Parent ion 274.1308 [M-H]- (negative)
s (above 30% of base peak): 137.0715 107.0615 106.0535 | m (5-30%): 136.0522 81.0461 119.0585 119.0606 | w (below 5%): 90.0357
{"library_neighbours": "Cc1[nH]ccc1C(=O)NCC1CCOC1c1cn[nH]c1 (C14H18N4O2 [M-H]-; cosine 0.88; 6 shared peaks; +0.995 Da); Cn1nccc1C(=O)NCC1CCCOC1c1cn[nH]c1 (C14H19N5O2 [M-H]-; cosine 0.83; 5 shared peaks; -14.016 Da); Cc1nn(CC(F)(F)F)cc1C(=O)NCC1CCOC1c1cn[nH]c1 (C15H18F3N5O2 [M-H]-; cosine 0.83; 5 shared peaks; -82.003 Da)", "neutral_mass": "275.1382", "candidate_formulas": "C13H17N5O2 (-0.5 ppm), C8H17F4N5O (+4.2 ppm), C11H22N3O3P (-6.5 ppm), C12H22ClN3O2 (-7.2 ppm), C7H19F2N5O4 (-8.8 ppm); 13 CHNOPSFCl formulas within 10 ppm", "formula": "C13H17N5O2", "smiles": "[nH]1cc(C2OCCC2CNC(=O)c2cn[nH]c2C)cn1", "instrument": "Bruker timsTOF Pro 2", "collision_energy": "40 eV", "ccs": "164.9"}
